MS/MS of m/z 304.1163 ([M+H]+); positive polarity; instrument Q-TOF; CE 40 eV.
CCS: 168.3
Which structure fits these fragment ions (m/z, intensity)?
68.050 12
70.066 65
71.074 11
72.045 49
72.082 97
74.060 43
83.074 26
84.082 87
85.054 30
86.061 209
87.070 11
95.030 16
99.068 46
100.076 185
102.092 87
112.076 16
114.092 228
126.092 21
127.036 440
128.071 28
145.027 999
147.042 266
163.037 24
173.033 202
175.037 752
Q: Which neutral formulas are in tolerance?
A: C17H18FNOS (-1.0 ppm), C14H16F3NO3 (+2.6 ppm), C13H18FNO6 (-9.2 ppm); 42 CHNOPSFCl formulas within 10 ppm
Q: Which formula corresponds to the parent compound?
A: C14H16F3NO3
Q: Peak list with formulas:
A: 175.037 C8H6F3O+; 145.027 C7H4F3+; 127.036 C7H5F2+
Q: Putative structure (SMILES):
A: O=C(COc1cccc(C(F)(F)F)c1)N1CCCOCC1
